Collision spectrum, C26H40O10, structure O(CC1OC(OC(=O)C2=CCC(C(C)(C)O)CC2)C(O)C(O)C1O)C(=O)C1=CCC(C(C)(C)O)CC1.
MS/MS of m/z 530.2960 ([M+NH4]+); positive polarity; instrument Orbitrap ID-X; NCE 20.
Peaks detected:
| m/z | rel. int. | ion |
|---|---|---|
| 81.070 | 9 | C6H9+ |
| 121.101 | 5 | C9H13+ |
| 139.112 | 4 | C9H15O+ |
| 149.096 | 44 | C10H13O+ |
| 167.107 | 73 | C10H15O2+ |
| 293.139 | 11 | C16H21O5+ |
| 311.149 | 100 | C16H23O6+ |
| 329.160 | 71 | C16H25O7+ |
